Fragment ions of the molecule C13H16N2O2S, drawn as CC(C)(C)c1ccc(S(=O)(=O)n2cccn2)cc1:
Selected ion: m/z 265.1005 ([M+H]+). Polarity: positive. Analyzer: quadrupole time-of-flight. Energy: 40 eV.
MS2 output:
77.0386 = 12 <C6H5+>
91.0544 = 91
93.0702 = 13
105.0702 = 100
117.0699 = 15 <C9H9+>
118.0784 = 16 <C9H10+>
131.0855 = 20 <C10H11+>
133.1016 = 42 <C10H13+>
